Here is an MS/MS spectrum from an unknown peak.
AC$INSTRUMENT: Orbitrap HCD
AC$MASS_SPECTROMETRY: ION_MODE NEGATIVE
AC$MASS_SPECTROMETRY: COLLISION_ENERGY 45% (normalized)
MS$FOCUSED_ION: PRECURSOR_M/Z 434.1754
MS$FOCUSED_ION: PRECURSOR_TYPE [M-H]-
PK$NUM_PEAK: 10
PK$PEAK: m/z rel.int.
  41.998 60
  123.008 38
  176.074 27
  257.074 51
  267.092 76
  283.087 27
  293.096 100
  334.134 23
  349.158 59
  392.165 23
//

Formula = C21H29N3O5S
Groups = amide; methoxy; sulfonamide; benzene ring
Name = N-{4-[3-(CYCLOHEPTYLSULFAMOYL)-4-METHOXYPHENYL]-3-ETHYL-1,2-OXAZOL-5-YL}ACETAMIDE
Smiles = CCc1noc(NC(C)=O)c1-c1ccc(OC)c(S(=O)(=O)NC2CCCCCC2)c1
